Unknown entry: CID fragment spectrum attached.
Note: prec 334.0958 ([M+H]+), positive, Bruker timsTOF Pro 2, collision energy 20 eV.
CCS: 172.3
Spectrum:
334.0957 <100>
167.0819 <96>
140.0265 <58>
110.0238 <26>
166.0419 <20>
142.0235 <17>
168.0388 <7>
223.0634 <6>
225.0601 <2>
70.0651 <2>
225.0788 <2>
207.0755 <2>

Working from [M+H]+: M = 334.0958 - 1.0073 = 333.0885 Da.
Accurate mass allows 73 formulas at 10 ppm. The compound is C16H16ClN3O3 (+1.5 ppm, 10 rings plus double bonds).
Explained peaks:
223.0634 C11H12ClN2O+, loss of C5H5NO2
167.0819 C8H11N2O2+, loss of C8H6ClNO
166.0419 C9H9ClN+, loss of C7H8N2O3
140.0265 C7H7ClN+, loss of C9H10N2O3
110.0238 C5H4NO2+, loss of C11H13ClN2O
Proposed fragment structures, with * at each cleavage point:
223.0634 *N(C)C1CCN(c2ccccc2Cl)C1=O
167.0819 *CC(*)N(C)C(=O)c1ncoc1C
140.0265 *CN(*)c1ccccc1Cl
110.0238 *C(=O)c1ncoc1C
It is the C16H16ClN3O3 compound drawn as Cc1ocnc1C(=O)N(C)C1CCN(c2ccccc2Cl)C1=O.
